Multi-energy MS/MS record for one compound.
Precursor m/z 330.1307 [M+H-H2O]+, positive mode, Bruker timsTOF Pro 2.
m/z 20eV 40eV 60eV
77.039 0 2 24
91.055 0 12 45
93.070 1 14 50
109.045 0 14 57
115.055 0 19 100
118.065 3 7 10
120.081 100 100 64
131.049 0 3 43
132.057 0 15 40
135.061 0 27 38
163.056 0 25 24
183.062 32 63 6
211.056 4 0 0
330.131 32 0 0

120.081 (C8H10N+) rules the low-energy spectrum, and 115.055 (C9H7+) rules the high-energy one.
Fragments	183.062 C10H9F2O+, 163.056 C10H8FO+, 135.061 C9H8F+, 132.057 C9H8O+, 131.049 C9H7O+, 120.081 C8H10N+, 118.065 C8H8N+, 115.055 C9H7+
Formula	C19H19F2NO3
Smiles	c1ccc2c(c1)CC(C(=O)NCc1ccccc1CO)C(C(F)F)O2
